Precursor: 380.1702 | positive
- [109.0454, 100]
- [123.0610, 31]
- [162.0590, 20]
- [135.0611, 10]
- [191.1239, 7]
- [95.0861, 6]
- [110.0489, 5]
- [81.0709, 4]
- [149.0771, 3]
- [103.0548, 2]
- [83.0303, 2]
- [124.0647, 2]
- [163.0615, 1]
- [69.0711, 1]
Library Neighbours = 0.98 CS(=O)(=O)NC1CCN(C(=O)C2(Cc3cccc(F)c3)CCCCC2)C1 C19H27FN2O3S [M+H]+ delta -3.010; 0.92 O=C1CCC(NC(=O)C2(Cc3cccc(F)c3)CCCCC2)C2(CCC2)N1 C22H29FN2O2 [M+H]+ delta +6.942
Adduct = [M+H]+
Neutral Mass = 379.1617
Formula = C20H26FNO3S
Fragments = 162.0590 C6H12NO2S+; 123.0610 C8H8F+; 109.0454 C7H6F+
Diagnostic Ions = 109.0454 = fluorobenzyl
Smiles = O=S1(=O)CCC2CN(C(=O)C3(Cc4cccc(F)c4)CCCCC3)CC21
Instrument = Bruker timsTOF Pro 2
Collision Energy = 40 eV
Ccs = 182.8
